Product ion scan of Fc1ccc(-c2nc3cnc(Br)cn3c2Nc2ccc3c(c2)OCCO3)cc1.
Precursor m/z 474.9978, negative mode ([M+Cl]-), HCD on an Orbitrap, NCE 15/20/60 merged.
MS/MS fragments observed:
pico 78.9183 intens. 999 Br-
pico 275.0727 intens. 114
pico 303.0678 intens. 349
pico 331.0620 intens. 107 C18H8FN4O2-
pico 382.9957 intens. 94
pico 410.9886 intens. 129 C18H9BrFN4O2-
pico 439.0212 intens. 821 C20H13BrFN4O2-
